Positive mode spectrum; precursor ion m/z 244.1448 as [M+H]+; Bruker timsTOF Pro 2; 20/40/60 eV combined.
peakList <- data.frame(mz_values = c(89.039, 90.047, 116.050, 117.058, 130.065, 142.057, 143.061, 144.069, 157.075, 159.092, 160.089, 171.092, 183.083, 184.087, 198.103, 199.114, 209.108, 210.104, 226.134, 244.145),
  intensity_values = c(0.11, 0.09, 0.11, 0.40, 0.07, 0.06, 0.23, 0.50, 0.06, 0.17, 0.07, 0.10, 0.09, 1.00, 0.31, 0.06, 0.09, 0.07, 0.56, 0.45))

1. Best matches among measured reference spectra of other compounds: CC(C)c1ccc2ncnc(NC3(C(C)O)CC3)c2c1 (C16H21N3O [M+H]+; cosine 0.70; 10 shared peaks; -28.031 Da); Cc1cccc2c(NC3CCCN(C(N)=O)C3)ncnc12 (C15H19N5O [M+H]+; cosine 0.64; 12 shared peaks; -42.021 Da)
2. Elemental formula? C14H17N3O
3. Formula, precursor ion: C14H18N3O+
4. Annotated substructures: alcohol, benzene ring, pyrimidine
5. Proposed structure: Cc1ccc2ncnc(NC3(C(C)O)CC3)c2c1
